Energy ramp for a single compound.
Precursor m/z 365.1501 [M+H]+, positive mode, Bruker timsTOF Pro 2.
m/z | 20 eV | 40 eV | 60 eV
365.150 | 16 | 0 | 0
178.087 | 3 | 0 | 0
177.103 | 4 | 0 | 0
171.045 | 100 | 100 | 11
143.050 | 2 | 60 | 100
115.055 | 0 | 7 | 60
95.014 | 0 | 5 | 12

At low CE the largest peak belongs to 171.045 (C11H7O2+); by high CE, 143.050 (C10H7O+) is largest.
Which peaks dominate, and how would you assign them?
171.045 C11H7O2+, 143.050 C10H7O+, 115.055 C9H7+, 95.014 C5H3O2+
Provide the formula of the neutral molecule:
C21H20N2O4
Annotation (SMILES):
O=C(NC1CCN(C(=O)c2ccco2)CC1)c1cc(O)c2ccccc2c1
